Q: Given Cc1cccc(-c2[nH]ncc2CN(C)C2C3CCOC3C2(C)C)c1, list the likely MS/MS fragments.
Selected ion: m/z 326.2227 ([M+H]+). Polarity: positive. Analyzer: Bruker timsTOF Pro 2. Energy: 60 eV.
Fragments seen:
x = 91.0546 | y = 447
x = 103.0544 | y = 205
x = 115.0549 | y = 394
x = 117.0707 | y = 509
x = 127.0547 | y = 587
x = 130.0656 | y = 413
x = 143.0737 | y = 268
x = 144.0814 | y = 1000
x = 154.0658 | y = 593
x = 155.0626 | y = 362
x = 156.0686 | y = 335
x = 171.0922 | y = 405
